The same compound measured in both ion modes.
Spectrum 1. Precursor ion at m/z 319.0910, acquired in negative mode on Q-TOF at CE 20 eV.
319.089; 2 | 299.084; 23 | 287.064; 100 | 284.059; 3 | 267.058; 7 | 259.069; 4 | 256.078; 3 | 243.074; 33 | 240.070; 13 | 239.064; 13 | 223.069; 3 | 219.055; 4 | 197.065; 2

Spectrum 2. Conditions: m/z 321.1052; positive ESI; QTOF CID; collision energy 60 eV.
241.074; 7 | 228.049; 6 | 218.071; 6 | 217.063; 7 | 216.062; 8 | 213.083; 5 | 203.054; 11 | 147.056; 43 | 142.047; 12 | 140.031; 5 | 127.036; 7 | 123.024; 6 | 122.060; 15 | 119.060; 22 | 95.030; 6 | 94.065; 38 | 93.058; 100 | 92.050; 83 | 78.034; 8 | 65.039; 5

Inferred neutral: 320.0983 from 319.0910 as [M-H]-, 320.0979 from 321.1052 as [M+H]+
1. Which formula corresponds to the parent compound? C16H14F2N2O3
2. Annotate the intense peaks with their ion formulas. from the [M+H]+ precursor, 147.056 C8H7N2O+, 119.060 C7H7N2+, 94.065 C6H8N+, 93.058 C6H7N+, 92.050 C6H6N+
3. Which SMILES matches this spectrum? COC(=O)C(NC(=O)c1cncc(C)c1)c1ccc(F)cc1F
